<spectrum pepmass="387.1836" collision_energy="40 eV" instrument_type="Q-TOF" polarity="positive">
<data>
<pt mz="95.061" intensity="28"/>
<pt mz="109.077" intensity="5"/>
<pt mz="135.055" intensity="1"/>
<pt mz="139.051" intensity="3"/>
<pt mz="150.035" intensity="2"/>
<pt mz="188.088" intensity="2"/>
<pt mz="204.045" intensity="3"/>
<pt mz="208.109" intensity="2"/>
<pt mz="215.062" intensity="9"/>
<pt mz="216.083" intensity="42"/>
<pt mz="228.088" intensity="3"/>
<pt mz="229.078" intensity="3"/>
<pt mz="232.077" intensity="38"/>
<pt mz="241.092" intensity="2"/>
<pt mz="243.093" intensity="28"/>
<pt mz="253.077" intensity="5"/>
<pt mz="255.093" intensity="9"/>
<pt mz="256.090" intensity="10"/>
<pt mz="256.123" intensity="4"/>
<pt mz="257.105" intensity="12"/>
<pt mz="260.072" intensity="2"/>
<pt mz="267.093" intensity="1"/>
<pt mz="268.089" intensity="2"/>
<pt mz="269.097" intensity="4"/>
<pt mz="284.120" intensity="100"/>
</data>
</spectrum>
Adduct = [M+H]+
Candidate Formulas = C20H23FN4O3 (+2.3 ppm), C15H29F2N2O5P (-4.9 ppm), C15H21F3N8O (-7.0 ppm), C18H30F4S2 (+9.9 ppm); 94 CHNOPSFCl formulas within 10 ppm
Formula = C20H23FN4O3
Groups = amide, lactam, benzene ring, morpholine, pyrazole, aryl fluoride
Smiles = CCN1C(=O)COC(C(=O)N2CCCc3c(F)cccc32)C1c1cnn(C)c1
